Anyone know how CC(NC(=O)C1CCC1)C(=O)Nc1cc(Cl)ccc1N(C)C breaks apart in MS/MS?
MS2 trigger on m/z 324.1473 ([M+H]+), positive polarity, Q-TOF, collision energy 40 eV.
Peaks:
83.049 44 C5H7O+
126.092 51 C7H12NO+
156.046 100
167.037 11 C8H8ClN2+
171.069 73 C8H12ClN2+
207.070 17 C11H12ClN2+
Collision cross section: 176.5
